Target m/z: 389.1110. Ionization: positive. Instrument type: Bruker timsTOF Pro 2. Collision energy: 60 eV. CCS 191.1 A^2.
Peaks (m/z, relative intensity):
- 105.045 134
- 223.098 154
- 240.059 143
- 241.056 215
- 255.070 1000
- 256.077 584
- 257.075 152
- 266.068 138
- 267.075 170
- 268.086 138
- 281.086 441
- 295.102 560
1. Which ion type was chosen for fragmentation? [M+H]+
2. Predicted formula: C18H20N4O2S2
3. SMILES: CCS(=O)(=O)C1CN(c2nc(-c3cccnc3)nc3sc(C)c(C)c23)C1
